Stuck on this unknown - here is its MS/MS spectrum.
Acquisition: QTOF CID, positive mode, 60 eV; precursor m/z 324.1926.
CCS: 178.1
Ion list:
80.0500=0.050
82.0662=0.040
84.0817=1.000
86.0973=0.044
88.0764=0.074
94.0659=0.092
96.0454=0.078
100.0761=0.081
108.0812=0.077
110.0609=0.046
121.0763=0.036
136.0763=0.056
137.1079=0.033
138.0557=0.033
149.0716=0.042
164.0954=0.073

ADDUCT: [M+H]+
NEUTRAL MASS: 323.1845
FRAGMENTS: 164.0954 C9H12N2O+, 136.0763 C8H10NO+, 108.0812 C7H10N+, 100.0761 C5H10NO+, 96.0454 C5H6NO+, 94.0659 C6H8N+, 88.0764 C4H10NO+, 84.0817 C5H10N+
FORMULA: C16H25N3O4
SMILES: CC(C)C(NCc1noc2c1COCC2)C(=O)N1CCOCC1
